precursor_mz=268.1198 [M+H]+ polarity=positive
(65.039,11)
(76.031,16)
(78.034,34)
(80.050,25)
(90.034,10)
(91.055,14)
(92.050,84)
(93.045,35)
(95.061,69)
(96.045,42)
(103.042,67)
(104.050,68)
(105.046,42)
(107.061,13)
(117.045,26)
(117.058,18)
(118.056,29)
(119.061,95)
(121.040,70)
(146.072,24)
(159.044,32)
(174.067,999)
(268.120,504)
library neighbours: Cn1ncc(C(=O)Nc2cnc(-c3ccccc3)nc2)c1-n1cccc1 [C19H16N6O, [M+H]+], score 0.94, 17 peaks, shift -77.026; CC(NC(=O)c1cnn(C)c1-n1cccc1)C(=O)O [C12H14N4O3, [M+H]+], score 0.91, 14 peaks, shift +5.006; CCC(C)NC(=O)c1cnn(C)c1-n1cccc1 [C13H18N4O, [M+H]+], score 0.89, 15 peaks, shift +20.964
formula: C14H13N5O
smiles: Cn1ncc(C(=O)Nc2cccnc2)c1-n1cccc1
instrument: Bruker timsTOF Pro 2
collision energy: 20/40/60 eV combined
ccs: 161.9
